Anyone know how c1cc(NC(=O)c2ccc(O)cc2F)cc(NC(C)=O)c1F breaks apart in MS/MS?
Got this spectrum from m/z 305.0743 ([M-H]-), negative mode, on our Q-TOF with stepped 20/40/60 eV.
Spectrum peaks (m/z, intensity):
305.0741 100 <C15H11F2N2O3-> / 111.0252 65 <C6H4FO-> / 125.0523 11 <C6H6FN2-> / 173.0355 10 <C9H5N2O2-> / 263.0637 7 <C13H9F2N2O2-> / 167.0622 7 <C8H8FN2O-> / 104.0374 6 / 91.0187 6 <C6H3O-> / 147.0562 5 <C8H7N2O-> / 193.0414 4 <C9H6FN2O2-> / 222.0432 2 <C13H6N2O2-> / 243.0574 2 <C13H8FN2O2->
